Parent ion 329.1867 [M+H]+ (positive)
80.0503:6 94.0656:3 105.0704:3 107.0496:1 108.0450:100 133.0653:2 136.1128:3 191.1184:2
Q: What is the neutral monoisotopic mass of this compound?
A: 328.1787
Q: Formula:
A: C19H24N2O3
Q: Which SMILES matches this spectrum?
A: c1ccn(C)c1C(=O)N1CC(COc2ccccc2)OC(C)(C)C1
Q: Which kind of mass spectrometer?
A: Bruker timsTOF Pro 2
Q: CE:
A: 40 eV
Q: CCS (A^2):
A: 175.0
